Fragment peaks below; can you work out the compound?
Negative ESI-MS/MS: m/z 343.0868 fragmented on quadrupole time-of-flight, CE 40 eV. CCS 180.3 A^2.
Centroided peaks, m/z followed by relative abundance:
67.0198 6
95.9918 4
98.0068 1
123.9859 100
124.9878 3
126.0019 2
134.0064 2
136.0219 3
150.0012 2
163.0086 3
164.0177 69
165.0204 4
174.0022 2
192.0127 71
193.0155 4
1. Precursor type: [M-H]-
2. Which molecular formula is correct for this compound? C16H16N4O3S
3. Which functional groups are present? amide; furan; thiophene; imidazole
4. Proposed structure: O=C(Nc1ccsc1C(=O)NCCCn1ccnc1)c1ccoc1
